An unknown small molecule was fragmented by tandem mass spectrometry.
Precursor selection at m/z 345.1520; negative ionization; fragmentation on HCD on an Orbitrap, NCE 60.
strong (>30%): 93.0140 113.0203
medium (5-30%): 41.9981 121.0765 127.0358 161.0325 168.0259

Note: [M-H]- assumed; M = 345.1520 + 1.0073 = 346.1593 Da.
Tolerance 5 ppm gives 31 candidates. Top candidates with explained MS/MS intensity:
C11H17F3N10 +0.9 ppm, 91%
C12H22N6O6 -2.3 ppm, 82%
C8H18F4N10O -2.4 ppm, 78%
C18H20F2N4O -3.6 ppm, 96%
C13H26N6OS2 -4.8 ppm, 82%
C18H20F2N4O explains m/z 41.9981 as CNO-, a fragment for which C11H17F3N10 has no subformula.
C18H20F2N4O was retained as the molecular formula: -3.6 ppm, RDBE 10, best fragment agreement.
Going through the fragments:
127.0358 C7H5F2-, loss of C11H14N4O
121.0765 C7H9N2-, loss of C11H10F2N2O
113.0203 C6H3F2-, loss of C12H16N4O
93.0140 C6H2F-, loss of C12H17FN4O
41.9981 CNO-, loss of C17H19F2N3; cyanate
Structural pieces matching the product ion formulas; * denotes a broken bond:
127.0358 *Cc1cc(F)cc(F)c1
113.0203 *c1cc(F)cc(F)c1
So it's O=C(CN1CCn2nc(C3CC3)cc2C1)NCc1cc(F)cc(F)c1, which fits C18H20F2N4O.
